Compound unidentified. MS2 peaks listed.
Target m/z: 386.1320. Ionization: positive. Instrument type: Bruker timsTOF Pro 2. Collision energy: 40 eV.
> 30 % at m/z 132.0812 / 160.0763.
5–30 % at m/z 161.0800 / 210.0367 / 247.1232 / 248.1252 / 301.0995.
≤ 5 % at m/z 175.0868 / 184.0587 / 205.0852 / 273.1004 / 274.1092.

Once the [M+H]+ adduct is accounted for, M = 386.1320 - 1.0073 = 385.1247 Da.
Accurate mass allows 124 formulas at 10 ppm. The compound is C20H17F2N3O3 (+2.4 ppm, 13 rings plus double bonds).
Interpretation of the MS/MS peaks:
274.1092 C18H14N2O+, loss of C2H4F2NO2
273.1004 C18H13N2O+, loss of C2H5F2NO2
247.1232 C17H15N2+, loss of C3H3F2NO3
210.0367 C10H6F2NO2+, loss of C10H12N2O
184.0587 C9H8F2NO+, loss of C11H10N2O2
175.0868 C10H11N2O+, loss of C10H7F2NO2
132.0812 C9H10N+, loss of C11H8F2N2O3
Here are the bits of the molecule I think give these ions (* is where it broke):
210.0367 *C(=O)c1cc2c(OC(F)F)cccc2[nH]1
184.0587 *c1cc2c(OC(F)F)cccc2[nH]1
175.0868 *NC(C)c1ccc2c(c1)CC(=O)N2
Compound: CC(NC(=O)c1cc2c(OC(F)F)cccc2[nH]1)c1ccc2c(c1)CC(=O)N2; Formula: C20H17F2N3O3
